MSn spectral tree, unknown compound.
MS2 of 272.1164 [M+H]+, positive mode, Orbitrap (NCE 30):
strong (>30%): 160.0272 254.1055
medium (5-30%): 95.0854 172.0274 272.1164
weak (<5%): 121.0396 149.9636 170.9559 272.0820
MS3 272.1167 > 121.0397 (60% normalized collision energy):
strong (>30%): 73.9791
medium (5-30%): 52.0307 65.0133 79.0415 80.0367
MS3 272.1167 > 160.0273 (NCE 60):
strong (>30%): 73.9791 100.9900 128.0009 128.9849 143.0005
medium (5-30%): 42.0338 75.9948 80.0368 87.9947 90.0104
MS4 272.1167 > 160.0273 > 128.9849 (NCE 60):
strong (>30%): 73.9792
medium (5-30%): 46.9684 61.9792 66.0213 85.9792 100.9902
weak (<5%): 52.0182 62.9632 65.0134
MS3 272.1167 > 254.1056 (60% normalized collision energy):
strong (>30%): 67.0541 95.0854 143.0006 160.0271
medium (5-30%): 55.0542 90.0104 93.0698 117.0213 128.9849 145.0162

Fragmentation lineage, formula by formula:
C12H19ClN3O2+ -(C6H14ClNO)-> C6H5N2O+
C12H19ClN3O2+ -(C7H12O)-> C5H7ClN3O+ -(CH5N)-> C4H2ClN2O+
C12H19ClN3O2+ -(H2O)-> C12H17ClN3O+
{"formula": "C12H18ClN3O2", "smiles": "COc1ncc(Cl)c(NCC2(O)CCCCC2)n1"}
